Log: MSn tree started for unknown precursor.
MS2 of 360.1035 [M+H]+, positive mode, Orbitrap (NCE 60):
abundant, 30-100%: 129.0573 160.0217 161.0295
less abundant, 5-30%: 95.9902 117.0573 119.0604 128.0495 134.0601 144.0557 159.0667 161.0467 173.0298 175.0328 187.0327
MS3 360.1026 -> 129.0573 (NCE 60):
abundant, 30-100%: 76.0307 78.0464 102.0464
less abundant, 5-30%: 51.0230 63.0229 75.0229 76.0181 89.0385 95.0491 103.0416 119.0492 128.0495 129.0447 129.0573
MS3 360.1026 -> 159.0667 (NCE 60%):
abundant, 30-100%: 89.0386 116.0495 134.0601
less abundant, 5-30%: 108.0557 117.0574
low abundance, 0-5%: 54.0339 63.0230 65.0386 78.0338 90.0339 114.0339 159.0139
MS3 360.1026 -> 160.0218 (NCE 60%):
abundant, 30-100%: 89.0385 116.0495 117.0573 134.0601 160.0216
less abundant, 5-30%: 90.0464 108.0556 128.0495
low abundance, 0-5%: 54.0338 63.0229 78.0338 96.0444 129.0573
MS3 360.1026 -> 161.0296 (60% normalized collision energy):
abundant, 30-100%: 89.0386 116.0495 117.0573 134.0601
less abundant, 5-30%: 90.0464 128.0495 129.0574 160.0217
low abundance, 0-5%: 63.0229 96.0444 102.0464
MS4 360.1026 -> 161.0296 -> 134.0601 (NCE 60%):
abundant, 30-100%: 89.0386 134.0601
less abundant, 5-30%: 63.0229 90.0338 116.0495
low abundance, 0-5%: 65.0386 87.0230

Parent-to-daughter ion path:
C18H14N7S+ -(C9H7N6S)-> C9H7N+
C18H14N7S+ -(C9H8N6)-> C9H6NS+
C18H14N7S+ -(C9H7N6)-> C9H7NS+
Q: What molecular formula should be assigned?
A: C18H13N7S
Q: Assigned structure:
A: c1(Sc2ccc3ncccc3c2)nnc2ccc(-c3cnn(C)c3)nn12
